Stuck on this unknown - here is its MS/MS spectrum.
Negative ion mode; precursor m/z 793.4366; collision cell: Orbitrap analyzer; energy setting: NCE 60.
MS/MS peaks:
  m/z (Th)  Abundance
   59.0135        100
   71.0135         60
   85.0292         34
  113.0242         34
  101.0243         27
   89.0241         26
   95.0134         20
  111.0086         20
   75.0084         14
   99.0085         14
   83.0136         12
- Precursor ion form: [M-H]-
- Elemental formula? C42H66O14
- Which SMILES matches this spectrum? CC1(C)CCC2(C(=O)O)CCC3(C)C(=CCC4C5(C)CCC(OC6OC(C(=O)O)C(O)C(OC7OC(CO)C(O)C(O)C7O)C6O)C(C)(C)C5CCC43C)C2C1
- Name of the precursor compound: Calenduloside G
